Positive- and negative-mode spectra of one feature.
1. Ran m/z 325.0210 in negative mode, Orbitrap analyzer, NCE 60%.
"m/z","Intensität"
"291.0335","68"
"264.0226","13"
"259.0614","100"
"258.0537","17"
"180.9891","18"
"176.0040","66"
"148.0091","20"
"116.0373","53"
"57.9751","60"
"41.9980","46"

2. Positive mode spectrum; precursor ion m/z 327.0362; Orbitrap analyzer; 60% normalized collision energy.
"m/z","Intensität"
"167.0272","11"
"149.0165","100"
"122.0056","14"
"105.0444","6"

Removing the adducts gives 326.0283 from 325.0210 as [M-H]-; 326.0289 from 327.0362 as [M+H]+.
Formula:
C15H10N4OS2
Assign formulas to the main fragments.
from the [M-H]- precursor, 180.9891 C7H5N2S2-, 176.0040 C8H4N2OS-, 148.0091 C7H4N2S-, 116.0373 C7H4N2-, 41.9980 CNO-
Structure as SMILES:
O=c1nc(SCc2cccc3nsnc23)[nH]c2ccccc12
